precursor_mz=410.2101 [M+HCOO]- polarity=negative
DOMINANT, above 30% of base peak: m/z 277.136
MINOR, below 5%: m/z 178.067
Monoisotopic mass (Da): 365.2115
Which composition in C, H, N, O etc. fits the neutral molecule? C19H28FN3O3
Key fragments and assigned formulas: 277.136 C15H18FN2O2-
Inferred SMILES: c1c(C(C)NC(=O)N2CCCC(O)(CC(=O)N(C)C)C2)ccc(C)c1F
Instrument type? Bruker timsTOF Pro 2
Which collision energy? 20 eV
CCS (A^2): 198.3
